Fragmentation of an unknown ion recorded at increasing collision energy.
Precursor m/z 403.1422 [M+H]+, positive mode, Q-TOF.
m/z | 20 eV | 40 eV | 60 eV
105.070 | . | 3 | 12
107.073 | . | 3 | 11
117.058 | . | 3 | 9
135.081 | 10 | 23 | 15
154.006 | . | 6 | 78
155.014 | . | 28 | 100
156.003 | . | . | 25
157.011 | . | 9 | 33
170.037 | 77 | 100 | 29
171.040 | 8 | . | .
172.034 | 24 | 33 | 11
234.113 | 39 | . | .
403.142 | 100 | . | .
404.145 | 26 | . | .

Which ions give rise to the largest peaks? 234.113 C13H16NO3+, 170.037 C8H9ClNO+, 154.006 C7H5ClNO+, 135.081 C9H11O+, 107.073 C7H9N+, 105.070 C8H9+. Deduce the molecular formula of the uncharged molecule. C21H23ClN2O4. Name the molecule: 1-(5-chloro-2-methoxyphenyl)-N-[2-(4-methoxyphenyl)ethyl]-5-oxopyrrolidine-3-carboxamide. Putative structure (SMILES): COc1ccc(CCNC(=O)C2CC(=O)N(c3cc(Cl)ccc3OC)C2)cc1.
